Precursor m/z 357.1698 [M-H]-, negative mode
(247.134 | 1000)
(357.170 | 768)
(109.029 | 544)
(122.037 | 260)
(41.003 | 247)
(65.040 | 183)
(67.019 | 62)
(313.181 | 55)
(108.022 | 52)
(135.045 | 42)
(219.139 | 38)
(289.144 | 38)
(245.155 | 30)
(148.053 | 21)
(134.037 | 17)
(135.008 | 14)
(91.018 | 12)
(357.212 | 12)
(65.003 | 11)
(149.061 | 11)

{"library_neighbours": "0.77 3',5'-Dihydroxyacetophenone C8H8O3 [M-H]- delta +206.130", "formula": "C21H26O5", "np_class": "Polyketides / Aromatic polyketides", "smiles": "O=C(CCCCCCCCc1ccc(O)c(O)c1)c1c(O)cccc1O", "name": "Malabaricone C", "instrument": "Orbitrap ID-X, MSn scans merged into one pseudo-MS2", "collision_energy": "stepped or merged NCE 20/40/45/60"}
